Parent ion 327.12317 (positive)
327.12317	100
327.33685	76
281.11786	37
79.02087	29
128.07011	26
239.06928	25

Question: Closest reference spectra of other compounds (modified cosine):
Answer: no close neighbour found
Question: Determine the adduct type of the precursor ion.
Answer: [M+H-H2O]+
Question: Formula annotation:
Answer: C19H20O6
Question: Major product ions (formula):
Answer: 281.11786 C18H17O3+
Question: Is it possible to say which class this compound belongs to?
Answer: Lactones / Gamma butyrolactones
Question: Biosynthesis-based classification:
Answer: Terpenoids / Diterpenoids
Question: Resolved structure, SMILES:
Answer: CC1C(O)C2OC(=O)C3=C2C(CCC3)C12CC(c1ccoc1)OC2=O
Question: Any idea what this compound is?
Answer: Teucrin A
Question: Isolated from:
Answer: Teucrium chamaedrys, Teucrium divaricatum, among others
Question: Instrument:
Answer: Orbitrap ID-X
Question: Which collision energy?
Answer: 20% (normalized)
